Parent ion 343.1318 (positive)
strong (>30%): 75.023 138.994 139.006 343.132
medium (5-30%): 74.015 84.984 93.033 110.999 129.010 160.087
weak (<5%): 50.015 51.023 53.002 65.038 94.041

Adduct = [M+H]+
Candidate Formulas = C10H20ClF5N4O (-0.2 ppm), C18H19ClN4O (-0.6 ppm), C21H20F2S (-2.5 ppm), C15H25ClF2O2S (+3.9 ppm); 36 CHNOPSFCl formulas within 5 ppm
Formula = C18H19ClN4O
Smiles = Cc1ccc(N2CC3CN(C(=O)c4ccccc4Cl)CC3C2)nn1
Instrument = Orbitrap ID-X, MSn scans merged into one pseudo-MS2
Collision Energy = stepped or merged NCE 20/40/45/60
